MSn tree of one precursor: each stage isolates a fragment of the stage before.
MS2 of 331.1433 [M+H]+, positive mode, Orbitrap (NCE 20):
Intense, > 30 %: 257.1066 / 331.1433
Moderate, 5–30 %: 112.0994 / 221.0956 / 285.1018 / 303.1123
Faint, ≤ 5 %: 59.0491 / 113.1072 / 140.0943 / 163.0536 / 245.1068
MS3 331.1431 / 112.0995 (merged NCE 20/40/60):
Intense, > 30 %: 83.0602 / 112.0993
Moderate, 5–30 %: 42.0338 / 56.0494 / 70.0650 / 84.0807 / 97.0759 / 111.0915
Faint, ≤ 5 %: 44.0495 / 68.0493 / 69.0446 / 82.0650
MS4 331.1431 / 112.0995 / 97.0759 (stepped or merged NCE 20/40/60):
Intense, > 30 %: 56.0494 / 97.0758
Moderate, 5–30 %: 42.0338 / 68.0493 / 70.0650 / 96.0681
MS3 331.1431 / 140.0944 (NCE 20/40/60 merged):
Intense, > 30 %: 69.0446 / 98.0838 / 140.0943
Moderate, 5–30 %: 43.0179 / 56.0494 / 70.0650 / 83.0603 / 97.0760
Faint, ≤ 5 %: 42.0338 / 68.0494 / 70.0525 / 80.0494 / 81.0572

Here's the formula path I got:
C13H23N4O4S+, minus C7H11N2O4S gives C6H12N2+, minus CH3 gives C5H9N2+
C13H23N4O4S+, minus C6H11N2O3S gives C7H12N2O+
1. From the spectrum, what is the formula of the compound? C13H22N4O4S
2. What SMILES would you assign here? CCOCC(=O)N1CCCN(S(=O)(=O)c2cnn(C)c2)CC1
